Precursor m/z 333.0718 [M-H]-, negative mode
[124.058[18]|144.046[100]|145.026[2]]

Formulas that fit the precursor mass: C16H15FN2O3S (+1.0 ppm), C18H19ClO2S (-1.1 ppm), C11H15F5N2O2S (+4.9 ppm), C10H24Cl2N4S2 (-8.6 ppm); 98 CHNOPSFCl formulas within 10 ppm. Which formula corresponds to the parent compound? C16H15FN2O3S. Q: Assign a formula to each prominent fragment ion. 144.046 C9H6NO-, 124.058 C7H7FN-. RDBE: 10. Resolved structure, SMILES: CN(C(=O)NC1CS(=O)(=O)c2ccccc21)c1ccc(F)cc1. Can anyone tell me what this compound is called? 3-(1,1-dioxo-2,3-dihydro-1lambda6-benzothiophen-3-yl)-1-(4-fluorophenyl)-1-methylurea. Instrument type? Bruker timsTOF Pro 2. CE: 20 eV. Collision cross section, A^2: 176.0.
